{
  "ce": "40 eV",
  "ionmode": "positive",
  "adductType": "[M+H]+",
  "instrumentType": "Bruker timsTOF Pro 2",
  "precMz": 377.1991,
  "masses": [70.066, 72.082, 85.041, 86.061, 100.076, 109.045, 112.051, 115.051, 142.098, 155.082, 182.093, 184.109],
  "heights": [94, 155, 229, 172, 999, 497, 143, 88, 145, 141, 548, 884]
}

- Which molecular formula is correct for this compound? C19H25FN4O3
- What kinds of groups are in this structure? urea; benzene ring; morpholine; aryl fluoride
- Can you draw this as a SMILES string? CCC(Cc1ccc(F)cc1)NC(=O)N1CC(C)OC(c2nnc(C)o2)C1
